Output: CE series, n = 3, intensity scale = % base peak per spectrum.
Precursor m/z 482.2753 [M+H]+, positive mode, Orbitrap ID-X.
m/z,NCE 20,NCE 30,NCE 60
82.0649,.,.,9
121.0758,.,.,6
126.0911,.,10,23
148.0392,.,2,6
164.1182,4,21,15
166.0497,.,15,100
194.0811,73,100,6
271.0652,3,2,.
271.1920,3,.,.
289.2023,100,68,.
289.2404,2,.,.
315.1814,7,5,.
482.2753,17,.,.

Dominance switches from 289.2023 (C16H25N4O+) to 166.0497 (C8H8NO3+) across the collision energy range.
FRAGMENTS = 289.2023 C16H25N4O+, 194.0811 C10H12NO3+, 166.0497 C8H8NO3+, 164.1182 C9H14N3+, 126.0911 C7H12NO+
FORMULA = C26H35N5O4
SMILES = CCOC(=O)c1[nH]c(C)c(C(=O)N2CCC(CC(=O)N3CCN(c4ccccn4)CC3)CC2)c1C
